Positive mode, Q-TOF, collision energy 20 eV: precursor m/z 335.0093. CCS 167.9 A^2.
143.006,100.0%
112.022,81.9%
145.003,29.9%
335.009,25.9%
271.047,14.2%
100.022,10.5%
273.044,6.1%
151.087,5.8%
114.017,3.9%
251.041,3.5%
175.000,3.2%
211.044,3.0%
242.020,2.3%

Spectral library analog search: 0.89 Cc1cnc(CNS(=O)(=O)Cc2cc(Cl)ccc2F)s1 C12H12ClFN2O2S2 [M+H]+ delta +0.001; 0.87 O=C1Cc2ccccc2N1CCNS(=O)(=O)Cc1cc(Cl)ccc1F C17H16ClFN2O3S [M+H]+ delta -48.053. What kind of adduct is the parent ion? [M+H]+. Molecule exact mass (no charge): 334.0013. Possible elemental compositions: C12H12ClFN2O2S2 (+2.2 ppm), C8H5F3N8S2 (-3.1 ppm), C11H7N6O3PS (-5.3 ppm), C10H3ClF4N6O (+8.2 ppm), C11H5F3N2O7 (-8.6 ppm); 113 CHNOPSFCl formulas within 10 ppm. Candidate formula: C12H12ClFN2O2S2. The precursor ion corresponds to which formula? C12H13ClFN2O2S2+. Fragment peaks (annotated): 143.006 C7H5ClF+; 112.022 C5H6NS+; 100.022 C4H6NS+. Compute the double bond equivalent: 7. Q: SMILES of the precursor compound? c1cc(CS(=O)(=O)NCc2ncc(C)s2)cc(Cl)c1F.
